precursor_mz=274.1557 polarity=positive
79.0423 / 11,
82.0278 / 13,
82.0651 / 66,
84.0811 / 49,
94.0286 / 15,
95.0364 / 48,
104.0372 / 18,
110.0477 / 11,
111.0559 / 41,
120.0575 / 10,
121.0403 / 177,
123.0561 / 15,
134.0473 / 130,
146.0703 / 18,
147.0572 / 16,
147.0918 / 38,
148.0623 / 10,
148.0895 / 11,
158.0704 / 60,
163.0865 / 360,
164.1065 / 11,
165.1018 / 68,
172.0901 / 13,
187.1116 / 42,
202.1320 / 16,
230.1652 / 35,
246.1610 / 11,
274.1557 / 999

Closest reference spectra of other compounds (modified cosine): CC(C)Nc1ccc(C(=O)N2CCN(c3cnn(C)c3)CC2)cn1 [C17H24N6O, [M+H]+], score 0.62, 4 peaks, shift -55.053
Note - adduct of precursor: [M+H-H2O]+
Anyone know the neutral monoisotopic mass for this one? 291.1583
Formulas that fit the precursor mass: C8H21N9OS (0.0 ppm), C15H21N3O3 (+2.4 ppm), C9H22N7O2P (+5.9 ppm); 14 CHNOPSFCl formulas within 10 ppm
Molecular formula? C15H21N3O3
Identify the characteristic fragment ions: 84.0811 = tetrahydropyridinium (piperidine type)
Best-matching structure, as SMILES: CCCC(=O)N1CCCCC1C(=O)Nc1cnccc1O
Instrument: Bruker timsTOF Pro 2
Collision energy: 20/40/60 eV combined
CCS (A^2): 160.5
